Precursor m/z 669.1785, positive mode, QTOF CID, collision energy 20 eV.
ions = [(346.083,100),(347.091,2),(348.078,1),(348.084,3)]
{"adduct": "[2M+Na]+", "formula": "C14H17N3O4S", "fragments": "346.083 C14H17N3NaO4S+"}
